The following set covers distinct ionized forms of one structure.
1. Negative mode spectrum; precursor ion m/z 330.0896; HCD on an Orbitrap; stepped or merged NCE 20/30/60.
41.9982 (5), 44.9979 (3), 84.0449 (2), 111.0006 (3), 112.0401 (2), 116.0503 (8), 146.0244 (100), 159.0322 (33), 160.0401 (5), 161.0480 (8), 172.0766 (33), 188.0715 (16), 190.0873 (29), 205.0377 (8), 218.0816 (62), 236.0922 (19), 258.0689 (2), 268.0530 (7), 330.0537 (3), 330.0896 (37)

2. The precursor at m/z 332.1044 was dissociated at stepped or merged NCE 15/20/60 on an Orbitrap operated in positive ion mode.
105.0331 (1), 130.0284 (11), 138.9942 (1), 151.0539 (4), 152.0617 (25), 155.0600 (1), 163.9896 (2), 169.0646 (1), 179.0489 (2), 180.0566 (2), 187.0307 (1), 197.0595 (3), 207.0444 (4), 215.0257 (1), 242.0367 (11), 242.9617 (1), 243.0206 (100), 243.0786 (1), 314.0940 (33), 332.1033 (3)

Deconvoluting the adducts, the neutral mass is 331.0969 from 330.0896 as [M-H]-, 331.0971 from 332.1044 as [M+H]+.
{"formula": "C18H18ClNO3", "fragments": "from the [M+H]+ precursor, 314.0940 C18H17ClNO2+; 243.0206 C14H8ClO2+; 242.0367 C14H9ClNO+; 152.0617 C12H8+; 130.0284 C8H4NO+", "smiles": "CCC(CO)NC(=O)c1ccccc1C(=O)c1ccc(Cl)cc1"}
